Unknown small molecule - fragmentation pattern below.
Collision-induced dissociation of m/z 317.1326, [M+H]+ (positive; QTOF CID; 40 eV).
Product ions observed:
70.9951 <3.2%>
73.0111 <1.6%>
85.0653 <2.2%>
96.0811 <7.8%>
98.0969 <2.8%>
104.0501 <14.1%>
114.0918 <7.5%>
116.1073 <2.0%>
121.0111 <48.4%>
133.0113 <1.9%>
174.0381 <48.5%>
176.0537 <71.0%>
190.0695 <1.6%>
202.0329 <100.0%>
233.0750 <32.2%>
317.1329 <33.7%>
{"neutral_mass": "316.1245", "precursor_ion": "C17H21N2O2S+", "fragments": "233.0750 C12H13N2OS+; 202.0329 C11H8NOS+; 176.0537 C10H10NS+; 174.0381 C10H8NS+; 114.0918 C6H12NO+; 104.0501 C7H6N+; 96.0811 C6H10N+", "formula": "C17H20N2O2S", "rdbe": "9", "groups": "amide; alcohol; benzene ring; thiazole", "smiles": "Cc1nc(-c2ccccc2)sc1C(=O)N(C)C1CCCC1O"}
